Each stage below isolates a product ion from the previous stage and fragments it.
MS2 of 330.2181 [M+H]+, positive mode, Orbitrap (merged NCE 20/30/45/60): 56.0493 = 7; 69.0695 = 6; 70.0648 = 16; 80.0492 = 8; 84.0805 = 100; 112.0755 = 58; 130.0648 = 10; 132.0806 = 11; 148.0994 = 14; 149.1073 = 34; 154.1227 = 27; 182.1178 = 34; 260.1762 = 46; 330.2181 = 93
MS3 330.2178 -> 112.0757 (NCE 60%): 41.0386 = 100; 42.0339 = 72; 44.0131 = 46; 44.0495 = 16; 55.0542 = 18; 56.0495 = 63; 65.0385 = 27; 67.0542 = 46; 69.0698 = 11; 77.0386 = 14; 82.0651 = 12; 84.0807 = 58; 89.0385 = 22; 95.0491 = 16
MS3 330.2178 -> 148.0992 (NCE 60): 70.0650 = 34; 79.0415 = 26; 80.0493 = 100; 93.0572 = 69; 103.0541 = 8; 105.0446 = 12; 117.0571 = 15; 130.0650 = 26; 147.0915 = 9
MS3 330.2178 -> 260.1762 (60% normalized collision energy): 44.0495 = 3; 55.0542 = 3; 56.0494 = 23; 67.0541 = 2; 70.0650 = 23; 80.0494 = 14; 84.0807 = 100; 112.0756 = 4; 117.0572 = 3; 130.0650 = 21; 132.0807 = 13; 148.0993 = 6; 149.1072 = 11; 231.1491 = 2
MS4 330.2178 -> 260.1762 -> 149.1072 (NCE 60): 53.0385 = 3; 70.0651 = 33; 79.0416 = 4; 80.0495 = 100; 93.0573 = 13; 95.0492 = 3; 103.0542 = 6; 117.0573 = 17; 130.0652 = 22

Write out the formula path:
C19H28N3O2+ -(C13H18N2O)-> C6H10NO+
C19H28N3O2+ -(C10H16NO2)-> C9H12N2+
C19H28N3O2+ -(C4H6O)-> C15H22N3O+ -(C6H9NO)-> C9H13N2+
{"formula": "C19H27N3O2", "smiles": "CCCC(=O)N1CCCC(C(=O)N2CCCC2c2ccncc2)C1"}
